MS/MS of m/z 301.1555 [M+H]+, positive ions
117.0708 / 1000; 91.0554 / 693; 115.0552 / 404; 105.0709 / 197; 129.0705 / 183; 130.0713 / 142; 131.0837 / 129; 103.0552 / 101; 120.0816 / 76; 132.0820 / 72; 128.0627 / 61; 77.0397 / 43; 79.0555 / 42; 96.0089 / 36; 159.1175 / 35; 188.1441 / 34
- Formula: C17H20N2O3
- Any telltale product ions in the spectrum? 91.0554 = benzyl/tropylium; 77.0397 = phenyl
- What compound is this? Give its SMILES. c1cccc(C2CN(Cc3nc(C(=O)O)co3)C(C)(C)C2)c1
- Instrument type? Bruker timsTOF Pro 2
- Energy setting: 60 eV
- Collision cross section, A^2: 170.6
